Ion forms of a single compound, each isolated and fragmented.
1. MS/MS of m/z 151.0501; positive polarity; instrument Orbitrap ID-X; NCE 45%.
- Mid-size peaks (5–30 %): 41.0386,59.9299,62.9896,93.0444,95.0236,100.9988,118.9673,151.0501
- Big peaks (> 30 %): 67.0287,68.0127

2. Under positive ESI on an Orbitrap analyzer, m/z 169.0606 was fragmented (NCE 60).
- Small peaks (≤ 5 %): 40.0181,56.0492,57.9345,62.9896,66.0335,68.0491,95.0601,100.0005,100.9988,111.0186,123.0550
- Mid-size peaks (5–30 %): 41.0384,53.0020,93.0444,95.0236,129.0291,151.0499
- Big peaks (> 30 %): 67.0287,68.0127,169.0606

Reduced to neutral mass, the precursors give 168.0534 from 151.0501 as [M+H-H2O]+, 168.0533 from 169.0606 as [M+H]+.
Q: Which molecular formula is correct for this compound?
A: C7H8N2O3
Q: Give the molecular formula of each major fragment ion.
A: from the [M+H]+ precursor, 151.0499 C7H7N2O2+, 95.0236 C4H3N2O+, 93.0444 C5H5N2+, 67.0287 C3H3N2+, 41.0384 C3H5+
Q: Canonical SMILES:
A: O=C(O)c1cc2n(n1)CCCO2
